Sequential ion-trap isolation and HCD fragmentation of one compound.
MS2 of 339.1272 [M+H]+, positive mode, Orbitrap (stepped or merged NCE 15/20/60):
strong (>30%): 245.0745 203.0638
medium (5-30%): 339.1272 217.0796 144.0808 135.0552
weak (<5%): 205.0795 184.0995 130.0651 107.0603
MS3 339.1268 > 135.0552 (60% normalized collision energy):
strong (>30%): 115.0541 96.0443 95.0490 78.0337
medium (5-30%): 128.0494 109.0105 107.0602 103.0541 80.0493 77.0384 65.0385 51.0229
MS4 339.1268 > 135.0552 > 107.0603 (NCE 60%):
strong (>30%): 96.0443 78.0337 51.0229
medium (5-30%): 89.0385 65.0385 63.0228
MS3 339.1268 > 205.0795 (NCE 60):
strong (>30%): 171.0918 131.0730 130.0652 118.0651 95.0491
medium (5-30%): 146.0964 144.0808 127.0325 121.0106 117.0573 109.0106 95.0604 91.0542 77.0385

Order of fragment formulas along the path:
C18H19N4OS+ -(C11H12N2S)-> C7H7N2O+ -(CO)-> C6H7N2+
C18H19N4OS+ -(C7H6N2O)-> C11H13N2S+
FORMULA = C18H18N4OS
SMILES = Cc1nc(SCC(=O)Nc2ccccn2)n(-c2ccccc2)c1C
